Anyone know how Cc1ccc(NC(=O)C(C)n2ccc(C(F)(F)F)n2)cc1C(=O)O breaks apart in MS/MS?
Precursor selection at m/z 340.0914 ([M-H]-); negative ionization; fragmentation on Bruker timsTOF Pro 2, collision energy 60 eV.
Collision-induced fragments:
(89.0377, 32) (C7H5-)
(135.0191, 100)
(197.0318, 10)
Ion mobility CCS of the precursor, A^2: 196.8
